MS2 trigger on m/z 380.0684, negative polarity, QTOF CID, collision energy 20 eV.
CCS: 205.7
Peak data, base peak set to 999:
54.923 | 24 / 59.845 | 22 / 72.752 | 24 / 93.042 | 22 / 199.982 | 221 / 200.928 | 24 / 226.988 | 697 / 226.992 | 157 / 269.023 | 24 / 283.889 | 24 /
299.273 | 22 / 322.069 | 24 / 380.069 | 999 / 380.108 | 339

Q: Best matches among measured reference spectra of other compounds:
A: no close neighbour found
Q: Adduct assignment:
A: [M-H]-
Q: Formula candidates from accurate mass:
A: C16H17Cl2N5O2 (-0.7 ppm), C14H18ClF6NS (+1.1 ppm), C23H7N7 (-1.6 ppm), C27H11NO2 (-8.7 ppm); 157 CHNOPSFCl formulas within 10 ppm
Q: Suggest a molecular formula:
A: C16H17Cl2N5O2
Q: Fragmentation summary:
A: 226.988 C8H5Cl2N4-
Q: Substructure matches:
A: urea, pyridine, pyrazole, aryl chloride
Q: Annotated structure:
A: c1(Cl)cc(Cl)cnc1-n1cc(NC(=O)NC2CC23CCOCC3)cn1
Q: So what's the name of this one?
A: 1-[1-(3,5-dichloropyridin-2-yl)-1H-pyrazol-4-yl]-3-{6-oxaspiro[2.5]octan-1-yl}urea
